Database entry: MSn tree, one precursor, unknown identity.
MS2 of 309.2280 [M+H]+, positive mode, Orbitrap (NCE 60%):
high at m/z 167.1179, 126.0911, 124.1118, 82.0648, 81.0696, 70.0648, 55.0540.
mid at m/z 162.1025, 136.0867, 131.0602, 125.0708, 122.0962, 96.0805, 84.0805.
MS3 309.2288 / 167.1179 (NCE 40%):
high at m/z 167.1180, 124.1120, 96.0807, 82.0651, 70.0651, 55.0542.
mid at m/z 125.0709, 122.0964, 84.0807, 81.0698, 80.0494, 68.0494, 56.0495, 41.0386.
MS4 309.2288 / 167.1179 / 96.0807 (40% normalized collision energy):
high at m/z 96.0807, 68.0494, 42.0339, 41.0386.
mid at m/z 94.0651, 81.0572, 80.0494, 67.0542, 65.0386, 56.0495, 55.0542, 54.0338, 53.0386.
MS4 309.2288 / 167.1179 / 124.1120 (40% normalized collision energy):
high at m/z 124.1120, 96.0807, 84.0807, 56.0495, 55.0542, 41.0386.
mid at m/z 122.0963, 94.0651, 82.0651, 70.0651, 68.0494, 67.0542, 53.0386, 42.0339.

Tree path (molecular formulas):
C16H29N4O2+, minus C7H14N2O gives C9H15N2O+, minus C3H5NO gives C6H10N+
C16H29N4O2+, minus C7H14N2O gives C9H15N2O+, minus CHNO gives C8H14N+
1. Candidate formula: C16H28N4O2
2. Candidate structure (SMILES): NC(=O)CC1CCN(C(=O)NC2CCN(C3CC3)CC2)CC1
